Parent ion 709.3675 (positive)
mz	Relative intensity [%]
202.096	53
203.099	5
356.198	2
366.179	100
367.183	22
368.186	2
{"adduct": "[2M+Na]+", "formula": "C19H25N3O3", "smiles": "Cc1c(C)c2c(c(C)c1O)CCC(C)(C(=O)N(C)c1ccn(C)n1)O2", "name": "6-hydroxy-N,2,5,7,8-pentamethyl-N-(1-methyl-1H-pyrazol-3-yl)-3,4-dihydro-2H-1-benzopyran-2-carboxamide", "instrument": "Bruker timsTOF Pro 2", "collision_energy": "20/40/60 eV combined", "ccs": "258.9"}
